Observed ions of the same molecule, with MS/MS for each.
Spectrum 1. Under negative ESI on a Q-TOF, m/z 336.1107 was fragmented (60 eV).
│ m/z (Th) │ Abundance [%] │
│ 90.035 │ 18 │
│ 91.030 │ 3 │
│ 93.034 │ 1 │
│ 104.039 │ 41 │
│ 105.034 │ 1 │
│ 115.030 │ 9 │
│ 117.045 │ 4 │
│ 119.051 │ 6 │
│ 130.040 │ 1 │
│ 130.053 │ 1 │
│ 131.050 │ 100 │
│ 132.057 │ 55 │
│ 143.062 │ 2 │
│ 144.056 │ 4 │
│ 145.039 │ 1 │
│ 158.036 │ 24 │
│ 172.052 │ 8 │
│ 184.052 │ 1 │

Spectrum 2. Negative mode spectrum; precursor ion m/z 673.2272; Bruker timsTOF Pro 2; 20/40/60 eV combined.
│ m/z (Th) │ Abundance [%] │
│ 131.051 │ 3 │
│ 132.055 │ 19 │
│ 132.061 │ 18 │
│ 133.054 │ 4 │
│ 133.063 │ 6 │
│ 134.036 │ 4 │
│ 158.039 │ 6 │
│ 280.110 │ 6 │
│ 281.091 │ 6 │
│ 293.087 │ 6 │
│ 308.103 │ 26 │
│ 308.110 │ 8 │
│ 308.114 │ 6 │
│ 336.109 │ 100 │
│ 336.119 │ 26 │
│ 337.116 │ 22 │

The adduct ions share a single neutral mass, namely 337.1180 from 336.1107 as [M-H]-; 337.1172 from 673.2272 as [2M-H]-.
What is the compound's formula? C17H15N5O3. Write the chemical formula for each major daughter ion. from the [2M-H]- precursor, 336.109 C17H14N5O3-. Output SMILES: N(C(=O)CCc1ccc2c(c1)OCO2)c1cccc(-n2cnnn2)c1. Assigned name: 3-(1,3-dioxaindan-5-yl)-N-[3-(1H-1,2,3,4-tetrazol-1-yl)phenyl]propanamide.
